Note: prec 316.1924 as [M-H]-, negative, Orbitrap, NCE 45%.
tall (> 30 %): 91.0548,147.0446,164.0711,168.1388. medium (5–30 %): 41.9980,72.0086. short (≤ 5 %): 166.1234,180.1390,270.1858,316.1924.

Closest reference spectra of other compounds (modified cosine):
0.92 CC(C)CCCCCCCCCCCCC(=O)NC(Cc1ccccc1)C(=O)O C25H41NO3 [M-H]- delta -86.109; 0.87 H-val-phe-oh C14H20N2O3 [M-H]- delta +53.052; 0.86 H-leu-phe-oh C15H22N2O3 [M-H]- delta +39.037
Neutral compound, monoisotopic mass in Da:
317.1991
Which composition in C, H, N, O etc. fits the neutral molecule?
C19H27NO3
Formula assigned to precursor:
C19H26NO3-
What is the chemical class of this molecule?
Organic acids and derivatives > Carboxylic acids and derivatives > Amino acids, peptides, and analogues
Which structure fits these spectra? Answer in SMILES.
CC(C)C1CCC(C(=O)NC(Cc2ccccc2)C(=O)O)CC1
Library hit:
nateglinide
